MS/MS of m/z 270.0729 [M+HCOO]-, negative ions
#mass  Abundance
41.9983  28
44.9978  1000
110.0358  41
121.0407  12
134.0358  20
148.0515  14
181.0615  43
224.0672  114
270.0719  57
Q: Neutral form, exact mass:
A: 225.0750
Q: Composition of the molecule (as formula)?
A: C9H11N3O4
Q: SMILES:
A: N=c1ccn2c(n1)OC1C(O)C(CO)OC12
Q: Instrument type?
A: Orbitrap ID-X, MSn scans merged into one pseudo-MS2
Q: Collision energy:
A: stepped or merged NCE 15/20/40/60
